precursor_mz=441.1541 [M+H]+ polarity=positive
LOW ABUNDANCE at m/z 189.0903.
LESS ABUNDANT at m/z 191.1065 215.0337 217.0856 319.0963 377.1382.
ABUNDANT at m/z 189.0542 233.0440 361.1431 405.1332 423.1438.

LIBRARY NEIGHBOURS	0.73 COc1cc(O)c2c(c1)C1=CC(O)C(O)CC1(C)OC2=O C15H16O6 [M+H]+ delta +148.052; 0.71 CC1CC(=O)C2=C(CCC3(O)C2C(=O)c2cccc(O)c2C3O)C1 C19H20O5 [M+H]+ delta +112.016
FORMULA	C24H24O8
SMILES	CC=C(C)c1cc(OC)c(C)c2c1Oc1c(CO)c(O)cc(C(C)=CC(=O)O)c1C(=O)O2
NAME	Auranticin A
REPORTED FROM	Pycnidiophora aurantiaca
INSTRUMENT	Orbitrap ID-X
COLLISION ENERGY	NCE 15/20 merged
